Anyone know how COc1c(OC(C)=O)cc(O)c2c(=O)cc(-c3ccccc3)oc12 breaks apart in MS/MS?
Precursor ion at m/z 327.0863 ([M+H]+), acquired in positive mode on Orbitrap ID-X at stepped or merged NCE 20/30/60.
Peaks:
High: [270.0520	285.0756]
Mid: [168.0051	186.0156	327.0862]
